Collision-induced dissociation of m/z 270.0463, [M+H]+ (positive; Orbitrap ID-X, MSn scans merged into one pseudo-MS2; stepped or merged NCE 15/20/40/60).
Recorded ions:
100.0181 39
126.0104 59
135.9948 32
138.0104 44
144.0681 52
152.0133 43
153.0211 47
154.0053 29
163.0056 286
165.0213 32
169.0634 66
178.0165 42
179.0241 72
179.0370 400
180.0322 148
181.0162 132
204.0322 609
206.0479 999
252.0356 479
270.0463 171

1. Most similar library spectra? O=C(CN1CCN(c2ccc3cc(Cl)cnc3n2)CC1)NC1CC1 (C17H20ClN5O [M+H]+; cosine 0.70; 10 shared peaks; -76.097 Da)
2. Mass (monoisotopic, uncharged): 269.0390
3. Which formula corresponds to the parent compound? C11H12ClN3OS
4. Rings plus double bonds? 7
5. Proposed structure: c1(NCC[S+](C)[O-])ccc2cc(Cl)cnc2n1
